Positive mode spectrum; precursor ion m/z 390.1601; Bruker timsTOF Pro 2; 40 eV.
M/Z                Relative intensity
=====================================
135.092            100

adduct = [M+H]+
candidate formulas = C10H22ClF6N7 (-0.3 ppm), C18H23N5O3S (+1.7 ppm), C21H19F4N3 (+3.4 ppm), C14H23N5O8 (-4.7 ppm); 103 CHNOPSFCl formulas within 10 ppm
formula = C18H23N5O3S
precursor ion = C18H24N5O3S+
fragments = 135.092 C8H11N2+
rdbe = 10
smiles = CN(Cc1cn2c(n1)CCCC2)S(=O)(=O)c1ccc2c(c1)n(C)c(=O)n2C
